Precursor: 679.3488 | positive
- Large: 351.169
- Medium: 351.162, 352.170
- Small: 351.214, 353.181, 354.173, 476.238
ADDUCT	[2M+Na]+
FORMULA	C19H24N2O3
INSTRUMENT	Bruker timsTOF Pro 2
COLLISION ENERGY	20 eV
CCS	255.2
